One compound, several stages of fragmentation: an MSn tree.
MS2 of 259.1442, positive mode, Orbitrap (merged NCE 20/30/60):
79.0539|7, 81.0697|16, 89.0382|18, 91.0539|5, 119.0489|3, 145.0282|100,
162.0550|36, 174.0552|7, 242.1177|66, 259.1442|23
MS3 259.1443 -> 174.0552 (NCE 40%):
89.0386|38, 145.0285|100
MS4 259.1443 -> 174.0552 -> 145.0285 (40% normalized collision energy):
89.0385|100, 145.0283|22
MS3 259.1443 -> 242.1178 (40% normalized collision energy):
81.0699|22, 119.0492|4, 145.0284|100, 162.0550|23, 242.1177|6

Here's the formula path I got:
C15H19N2O2+ -(C5H11N)-> C10H8NO2+ -(CH3N)-> C9H5O2+
C15H19N2O2+ -(H3N)-> C15H16NO2+
Q: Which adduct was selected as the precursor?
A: [M+H]+
Q: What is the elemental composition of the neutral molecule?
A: C15H18N2O2
Q: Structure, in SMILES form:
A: NCC1CCCC1NC(=O)c1cc2ccccc2o1
